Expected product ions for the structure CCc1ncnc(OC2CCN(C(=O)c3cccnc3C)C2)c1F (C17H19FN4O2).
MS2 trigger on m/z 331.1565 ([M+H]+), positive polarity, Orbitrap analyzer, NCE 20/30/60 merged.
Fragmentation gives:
(65.0383,5%); (92.0491,46%) C6H6N+; (110.0597,28%); (120.0440,100%) C7H6NO+; (122.0597,3%) C7H8NO+; (143.0612,7%) C6H8FN2O+; (189.1020,27%) C11H13N2O+; (331.1558,35%) C17H20FN4O2+
